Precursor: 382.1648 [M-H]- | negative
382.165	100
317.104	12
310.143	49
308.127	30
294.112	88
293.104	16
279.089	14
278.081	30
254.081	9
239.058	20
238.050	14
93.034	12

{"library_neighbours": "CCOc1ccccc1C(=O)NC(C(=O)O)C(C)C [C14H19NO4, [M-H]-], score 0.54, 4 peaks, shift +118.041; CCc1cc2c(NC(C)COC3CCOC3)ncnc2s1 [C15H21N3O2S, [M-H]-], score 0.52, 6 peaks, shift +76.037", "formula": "C22H25NO5", "fragments": "310.143 C19H20NO3-; 308.127 C19H18NO3-; 294.112 C18H16NO3-; 293.104 C18H15NO3-; 279.089 C17H13NO3-; 278.081 C17H12NO3-; 239.058 C14H9NO3-; 93.034 C6H5O-", "smiles": "COc1ccc(C2(O)c3c(ccc(CC=C(C)C)c3O)NC(=O)C2OC)cc1", "name": "peniprequinolone", "main_genus": "Penicillium", "instrument": "Orbitrap ID-X, MSn scans merged into one pseudo-MS2", "collision_energy": "NCE 20/40/45/60 merged"}
